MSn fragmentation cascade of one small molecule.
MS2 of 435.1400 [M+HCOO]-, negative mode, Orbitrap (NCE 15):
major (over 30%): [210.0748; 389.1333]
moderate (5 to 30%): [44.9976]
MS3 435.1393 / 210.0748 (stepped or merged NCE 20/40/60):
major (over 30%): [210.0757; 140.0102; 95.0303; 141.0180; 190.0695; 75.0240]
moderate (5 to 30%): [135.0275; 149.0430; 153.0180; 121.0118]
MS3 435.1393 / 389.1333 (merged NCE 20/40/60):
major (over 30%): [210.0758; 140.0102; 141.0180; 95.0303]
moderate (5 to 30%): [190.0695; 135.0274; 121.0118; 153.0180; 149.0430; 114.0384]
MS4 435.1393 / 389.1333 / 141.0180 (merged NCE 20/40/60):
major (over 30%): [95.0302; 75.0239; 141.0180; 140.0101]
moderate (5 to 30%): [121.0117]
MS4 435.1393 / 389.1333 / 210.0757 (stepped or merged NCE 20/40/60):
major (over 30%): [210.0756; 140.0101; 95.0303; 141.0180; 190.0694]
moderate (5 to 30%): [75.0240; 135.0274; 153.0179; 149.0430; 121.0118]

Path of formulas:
C21H24FN2O5S-, minus C10H11NO5 gives C11H13FNS-
C21H24FN2O5S-, minus CH2O2 gives C20H22FN2O3S-, minus C13H16N2O3 gives C7H6FS-
C21H24FN2O5S-, minus CH2O2 gives C20H22FN2O3S-, minus C9H9NO3 gives C11H13FNS-
Q: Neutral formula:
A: C20H23FN2O3S
Q: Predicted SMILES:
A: COc1ccc(NC(=O)N2CCSC(c3ccccc3F)CC2)cc1OC
